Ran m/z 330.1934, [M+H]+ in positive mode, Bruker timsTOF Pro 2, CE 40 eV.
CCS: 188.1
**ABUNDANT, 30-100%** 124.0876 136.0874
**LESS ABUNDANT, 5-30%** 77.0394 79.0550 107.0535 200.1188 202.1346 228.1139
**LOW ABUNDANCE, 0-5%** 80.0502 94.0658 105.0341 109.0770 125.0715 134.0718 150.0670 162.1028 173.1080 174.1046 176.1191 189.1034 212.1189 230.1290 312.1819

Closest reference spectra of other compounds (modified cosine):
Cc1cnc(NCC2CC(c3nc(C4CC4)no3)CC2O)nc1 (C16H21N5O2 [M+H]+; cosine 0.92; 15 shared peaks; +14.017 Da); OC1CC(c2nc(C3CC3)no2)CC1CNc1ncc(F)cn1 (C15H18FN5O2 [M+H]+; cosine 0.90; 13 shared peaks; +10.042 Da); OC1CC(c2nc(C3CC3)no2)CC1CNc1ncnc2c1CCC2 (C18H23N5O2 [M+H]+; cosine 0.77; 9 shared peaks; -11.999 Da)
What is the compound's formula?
C17H23N5O2
Determine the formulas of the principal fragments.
200.1188 C12H14N3+; 136.0874 C7H10N3+; 124.0876 C6H10N3+; 79.0550 C6H7+; 77.0394 C6H5+
Annotated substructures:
alcohol, pyrimidine
Proposed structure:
Cc1cnc(NCC2CC(c3nc(C4CC4)no3)CC2O)nc1C
